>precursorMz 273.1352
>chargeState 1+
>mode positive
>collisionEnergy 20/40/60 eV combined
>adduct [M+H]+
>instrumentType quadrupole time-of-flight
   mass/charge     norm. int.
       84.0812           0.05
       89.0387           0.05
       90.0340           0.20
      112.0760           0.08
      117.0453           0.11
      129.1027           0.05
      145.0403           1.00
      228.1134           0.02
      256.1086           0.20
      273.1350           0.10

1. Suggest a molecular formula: C14H16N4O2
2. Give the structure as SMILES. NC(=O)C1CCCN(C(=O)c2n[nH]c3ccccc23)C1
